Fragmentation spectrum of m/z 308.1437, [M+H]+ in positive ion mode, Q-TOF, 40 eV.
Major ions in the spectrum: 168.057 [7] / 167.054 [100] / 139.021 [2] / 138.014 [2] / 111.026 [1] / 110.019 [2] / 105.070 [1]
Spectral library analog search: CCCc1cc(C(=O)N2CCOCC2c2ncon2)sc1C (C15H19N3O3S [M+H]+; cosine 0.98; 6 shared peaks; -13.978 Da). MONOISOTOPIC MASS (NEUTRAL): 307.1354. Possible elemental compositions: C15H18F5N (+1.6 ppm), C15H21N3O2S (+3.2 ppm), C14H23ClFNO3 (+4.5 ppm); 32 CHNOPSFCl formulas within 10 ppm. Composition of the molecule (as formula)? C15H21N3O2S. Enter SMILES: CCCc1cc(C(=O)NC(C)(C)c2noc(C)n2)sc1C.
